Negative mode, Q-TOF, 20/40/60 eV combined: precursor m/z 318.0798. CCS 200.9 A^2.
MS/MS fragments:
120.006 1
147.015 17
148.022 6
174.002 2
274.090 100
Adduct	[M-H]-
Formula	C16H17NO4S
Smiles	O=C(COC1CCCC1)Nc1ccc2sc(C(=O)O)cc2c1
